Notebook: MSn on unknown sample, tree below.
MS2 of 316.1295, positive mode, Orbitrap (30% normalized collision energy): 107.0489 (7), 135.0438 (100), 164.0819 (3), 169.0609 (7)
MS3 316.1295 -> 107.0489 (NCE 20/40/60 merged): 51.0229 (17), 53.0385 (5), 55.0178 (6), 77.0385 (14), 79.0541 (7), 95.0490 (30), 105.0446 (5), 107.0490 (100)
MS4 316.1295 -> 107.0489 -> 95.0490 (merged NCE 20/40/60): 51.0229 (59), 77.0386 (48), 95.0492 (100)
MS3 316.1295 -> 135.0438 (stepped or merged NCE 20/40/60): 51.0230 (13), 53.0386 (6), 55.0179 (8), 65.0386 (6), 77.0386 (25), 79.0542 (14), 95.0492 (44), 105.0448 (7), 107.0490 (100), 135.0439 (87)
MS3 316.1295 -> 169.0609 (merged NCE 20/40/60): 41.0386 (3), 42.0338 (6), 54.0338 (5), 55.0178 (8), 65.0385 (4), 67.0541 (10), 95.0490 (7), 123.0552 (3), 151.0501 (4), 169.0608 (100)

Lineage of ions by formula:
C16H18N3O4+ -(C9H11N3O3)-> C7H7O+ -(C)-> C6H7O+
C16H18N3O4+ -(C8H11N3O2)-> C8H7O2+
Question: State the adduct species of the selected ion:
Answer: [M+H]+
Question: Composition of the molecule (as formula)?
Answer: C16H17N3O4
Question: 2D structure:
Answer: Cc1n[nH]c(=O)c(C(=O)N(C)Cc2ccc(C(=O)O)cc2)c1C
